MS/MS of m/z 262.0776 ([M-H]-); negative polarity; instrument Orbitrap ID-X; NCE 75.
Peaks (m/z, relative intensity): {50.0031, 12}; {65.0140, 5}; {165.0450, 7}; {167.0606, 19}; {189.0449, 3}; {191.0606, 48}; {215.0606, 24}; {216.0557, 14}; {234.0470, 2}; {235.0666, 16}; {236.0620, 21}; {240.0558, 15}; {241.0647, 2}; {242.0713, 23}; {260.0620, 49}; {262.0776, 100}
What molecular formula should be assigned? C16H10FN3. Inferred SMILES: c1c(-c2ccc(F)nc2)ccc2c1[nH]c1ccncc12.
